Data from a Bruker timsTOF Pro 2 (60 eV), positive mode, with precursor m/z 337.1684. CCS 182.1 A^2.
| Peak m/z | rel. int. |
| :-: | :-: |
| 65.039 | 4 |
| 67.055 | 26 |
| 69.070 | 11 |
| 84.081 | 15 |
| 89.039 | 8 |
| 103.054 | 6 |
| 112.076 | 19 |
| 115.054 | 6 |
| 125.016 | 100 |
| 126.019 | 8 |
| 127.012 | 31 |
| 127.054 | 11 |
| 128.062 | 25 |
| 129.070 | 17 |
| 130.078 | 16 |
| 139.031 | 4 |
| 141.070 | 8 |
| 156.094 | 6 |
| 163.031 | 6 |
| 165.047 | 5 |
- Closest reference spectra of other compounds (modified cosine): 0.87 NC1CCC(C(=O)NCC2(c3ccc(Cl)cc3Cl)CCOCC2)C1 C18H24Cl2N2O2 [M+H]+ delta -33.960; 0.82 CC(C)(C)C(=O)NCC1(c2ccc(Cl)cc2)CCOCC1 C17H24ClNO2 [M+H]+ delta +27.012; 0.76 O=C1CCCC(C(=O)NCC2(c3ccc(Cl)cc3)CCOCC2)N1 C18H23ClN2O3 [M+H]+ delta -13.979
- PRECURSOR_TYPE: [M+H]+
- Neutral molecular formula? C18H25ClN2O2
- Structurally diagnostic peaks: 125.016 = chlorobenzyl
- Structure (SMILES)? NC1CCC(C(=O)NCC2(c3ccccc3Cl)CCOCC2)C1
